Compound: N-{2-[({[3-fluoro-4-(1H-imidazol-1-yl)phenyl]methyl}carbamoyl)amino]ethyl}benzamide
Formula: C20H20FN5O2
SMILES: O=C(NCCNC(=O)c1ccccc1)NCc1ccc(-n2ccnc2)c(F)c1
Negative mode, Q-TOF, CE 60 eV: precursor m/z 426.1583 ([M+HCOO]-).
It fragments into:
{"ms2": {"77.039": [15, "C6H5-"],"85.040": [11, "C3H5N2O-"],"161.053": [6, "C9H6FN2-"],"163.088": [100, "C9H11N2O-"]}}
CCS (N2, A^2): 215.1
